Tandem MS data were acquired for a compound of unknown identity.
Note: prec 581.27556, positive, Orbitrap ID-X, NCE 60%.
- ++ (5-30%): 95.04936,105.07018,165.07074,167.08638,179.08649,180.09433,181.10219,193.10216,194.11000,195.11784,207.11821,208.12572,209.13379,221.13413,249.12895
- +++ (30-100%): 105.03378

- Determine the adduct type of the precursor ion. [M+H]+
- Monoisotopic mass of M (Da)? 580.2672
- Determine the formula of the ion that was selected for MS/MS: C33H41O9+
- Annotate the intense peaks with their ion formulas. 105.07018 C8H9+; 105.03378 C7H5O+; 95.04936 C6H7O+
- Formula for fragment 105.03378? C7H5O+
- Neutral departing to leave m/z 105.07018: C25H32O9
- Marker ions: 105.03378 = benzoyl
- Formula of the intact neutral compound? C33H40O9
- IHD? 14
- Name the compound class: Lipids and lipid-like molecules > Prenol lipids
- NP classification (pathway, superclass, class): Terpenoids; Diterpenoids
- Identify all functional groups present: ester, ketone, benzene ring
- SMILES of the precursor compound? CC(=O)OCC1=CCC2C(C=C(C)C(=O)C3(OC(C)=O)CC(C)C(OC(=O)c4ccccc4)C3C1OC(C)=O)C2(C)C
- Compound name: Euphorbia factor L7b
- Reported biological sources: Euphorbia lathyris
